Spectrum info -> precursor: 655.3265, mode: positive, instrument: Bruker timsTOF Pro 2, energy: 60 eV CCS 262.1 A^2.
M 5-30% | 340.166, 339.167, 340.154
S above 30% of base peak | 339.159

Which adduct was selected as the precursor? [2M+Na]+
Proposed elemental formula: C17H21FN4O
